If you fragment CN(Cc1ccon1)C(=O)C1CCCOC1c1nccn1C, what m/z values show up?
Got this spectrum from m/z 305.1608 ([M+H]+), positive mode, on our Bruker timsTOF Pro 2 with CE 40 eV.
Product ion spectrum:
idx | mass | Abundance
1 | 82.0291 | 53
2 | 95.0610 | 41
3 | 109.0404 | 136
4 | 111.0447 | 196
5 | 111.0560 | 25
6 | 120.0688 | 47
7 | 121.0769 | 97
8 | 133.0767 | 34
9 | 135.0924 | 27
10 | 137.0711 | 36
11 | 139.0514 | 29
12 | 147.0921 | 197
13 | 149.0719 | 41
14 | 149.1080 | 56
15 | 163.0869 | 49
16 | 165.0665 | 151
17 | 165.1028 | 53
18 | 175.0873 | 135
19 | 193.0977 | 1000
20 | 205.1093 | 27
CCS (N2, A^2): 163.5
